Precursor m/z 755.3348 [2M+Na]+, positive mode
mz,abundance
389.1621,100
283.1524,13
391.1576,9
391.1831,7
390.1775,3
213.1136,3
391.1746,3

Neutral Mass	366.1726
Formula	C17H26N4O3S
Fragments	389.1621 C17H26N4NaO3S+
Smiles	CC(C)(C(=O)N1CCC(c2nncn2C2CC2)CC1)S(=O)(=O)C1CC1
Instrument	Bruker timsTOF Pro 2
Collision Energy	20/40/60 eV combined
Ccs	262.2
